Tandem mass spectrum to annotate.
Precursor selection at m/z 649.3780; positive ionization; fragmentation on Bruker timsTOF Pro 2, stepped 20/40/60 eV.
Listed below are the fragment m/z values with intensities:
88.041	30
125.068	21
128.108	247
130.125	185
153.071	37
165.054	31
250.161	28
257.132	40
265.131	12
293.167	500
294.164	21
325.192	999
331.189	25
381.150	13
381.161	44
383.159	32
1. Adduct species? [2M+H]+
2. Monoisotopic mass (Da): 324.1849
3. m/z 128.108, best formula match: C7H14NO+
4. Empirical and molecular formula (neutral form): C17H25FN2O3
5. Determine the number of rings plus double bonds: 6
6. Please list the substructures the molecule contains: methoxy; urea; benzene ring; morpholine; aryl fluoride
7. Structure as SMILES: CCC1(C)CN(C(=O)NCc2ccc(F)c(COC)c2)CCO1
